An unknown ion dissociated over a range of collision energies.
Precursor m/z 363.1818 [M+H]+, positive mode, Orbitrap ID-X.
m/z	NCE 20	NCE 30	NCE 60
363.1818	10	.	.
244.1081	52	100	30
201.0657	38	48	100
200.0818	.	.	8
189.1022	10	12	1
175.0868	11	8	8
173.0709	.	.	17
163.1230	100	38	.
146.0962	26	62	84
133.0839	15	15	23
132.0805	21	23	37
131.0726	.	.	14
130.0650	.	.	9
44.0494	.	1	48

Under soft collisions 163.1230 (C10H15N2+) leads; under hard collisions 201.0657 (C11H9N2O2+) leads.
Predicted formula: C21H22N4O2. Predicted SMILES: Cn1c(=O)ccc2ccc(NC(=O)NCCN3CCc4ccccc43)cc21.
